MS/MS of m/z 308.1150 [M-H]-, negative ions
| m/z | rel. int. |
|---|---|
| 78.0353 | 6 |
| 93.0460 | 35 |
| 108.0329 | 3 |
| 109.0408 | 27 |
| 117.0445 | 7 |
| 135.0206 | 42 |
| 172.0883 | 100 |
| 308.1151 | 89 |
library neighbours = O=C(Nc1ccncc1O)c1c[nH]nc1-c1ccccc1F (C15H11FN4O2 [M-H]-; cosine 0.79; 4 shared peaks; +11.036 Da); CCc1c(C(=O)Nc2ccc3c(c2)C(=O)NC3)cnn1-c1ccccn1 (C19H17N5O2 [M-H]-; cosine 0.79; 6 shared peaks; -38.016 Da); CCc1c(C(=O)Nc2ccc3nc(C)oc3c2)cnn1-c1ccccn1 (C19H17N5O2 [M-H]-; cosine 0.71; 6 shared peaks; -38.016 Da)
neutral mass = 309.1226
formula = C16H15N5O2
fragments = 172.0883 C10H10N3-; 135.0206 C6H3N2O2-; 109.0408 C5H5N2O-; 93.0460 C5H5N2-; 78.0353 C5H4N-
groups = amide, pyridine, pyrazole
smiles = CCc1c(C(=O)Nc2cccnc2O)cnn1-c1ccccn1
name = 5-ethyl-N-(2-hydroxypyridin-3-yl)-1-(pyridin-2-yl)-1H-pyrazole-4-carboxamide
instrument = Bruker timsTOF Pro 2
collision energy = 20/40/60 eV combined
ccs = 175.5
